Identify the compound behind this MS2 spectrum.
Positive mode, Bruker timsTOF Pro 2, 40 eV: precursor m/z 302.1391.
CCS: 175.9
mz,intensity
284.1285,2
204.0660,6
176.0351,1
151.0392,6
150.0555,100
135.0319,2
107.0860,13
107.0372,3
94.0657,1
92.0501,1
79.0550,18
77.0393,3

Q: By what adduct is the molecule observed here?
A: [M+H]+
Q: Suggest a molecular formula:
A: C17H19NO4
Q: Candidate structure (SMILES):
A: COc1cc(NC(=O)C2CC3C=CC2CC3)ccc1C(=O)O
Q: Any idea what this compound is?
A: rac-4-[(1R,2R,4R)-bicyclo[2.2.2]oct-5-ene-2-amido]-2-methoxybenzoic acid
